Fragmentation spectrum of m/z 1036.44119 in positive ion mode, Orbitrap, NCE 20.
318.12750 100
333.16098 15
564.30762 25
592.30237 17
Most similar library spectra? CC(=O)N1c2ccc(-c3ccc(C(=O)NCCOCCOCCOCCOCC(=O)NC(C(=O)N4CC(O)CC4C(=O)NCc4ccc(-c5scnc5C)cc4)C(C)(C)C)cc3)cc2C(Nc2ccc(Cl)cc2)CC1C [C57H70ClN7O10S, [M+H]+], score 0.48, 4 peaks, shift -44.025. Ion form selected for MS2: [M+H]+. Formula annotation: C55H66ClN7O9S. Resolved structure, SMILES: CC(=O)N1c2ccc(-c3ccc(C(=O)NCCOCCOCCOCC(=O)NC(C(=O)N4CC(O)CC4C(=O)NCc4ccc(-c5scnc5C)cc4)C(C)(C)C)cc3)cc2C(Nc2ccc(Cl)cc2)CC1C. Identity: MZP-54.
